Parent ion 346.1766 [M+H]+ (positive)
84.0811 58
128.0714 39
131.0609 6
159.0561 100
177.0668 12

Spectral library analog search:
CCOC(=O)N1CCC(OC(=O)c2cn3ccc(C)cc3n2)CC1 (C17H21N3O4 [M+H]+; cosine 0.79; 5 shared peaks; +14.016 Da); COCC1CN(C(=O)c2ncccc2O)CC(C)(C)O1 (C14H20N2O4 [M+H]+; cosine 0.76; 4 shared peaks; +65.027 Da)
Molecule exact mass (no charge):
345.1689
Possible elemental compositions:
C18H23N3O4 (+1.4 ppm), C11H20F5N7 (-2.1 ppm), C19H24FN3S (+5.3 ppm), C12H28ClN3O6 (+7.7 ppm), C13H21F2N7O2 (-9.1 ppm); 48 CHNOPSFCl formulas within 10 ppm
Determine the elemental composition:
C18H23N3O4
Are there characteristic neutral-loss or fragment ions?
84.0811 = tetrahydropyridinium (piperidine type)
SMILES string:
Cc1cccc2nc(C(=O)OC3CCN(C(=O)OC(C)C)CC3)cn12
Putative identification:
propan-2-yl 4-{5-methylimidazo[1,2-a]pyridine-2-carbonyloxy}piperidine-1-carboxylate
Instrument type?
Bruker timsTOF Pro 2
CE:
40 eV
Collision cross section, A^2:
178.5
